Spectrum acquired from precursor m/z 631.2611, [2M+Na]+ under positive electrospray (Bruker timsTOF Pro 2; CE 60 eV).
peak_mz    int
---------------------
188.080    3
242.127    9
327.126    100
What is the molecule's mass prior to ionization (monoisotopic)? 304.1358
Which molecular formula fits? C15H20N4OS
Structure, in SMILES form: CCC(C)(NC(=O)c1cc(C2CC2)n(C)n1)c1nccs1
Annotated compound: 5-cyclopropyl-1-methyl-N-[2-(1,3-thiazol-2-yl)butan-2-yl]-1H-pyrazole-3-carboxamide
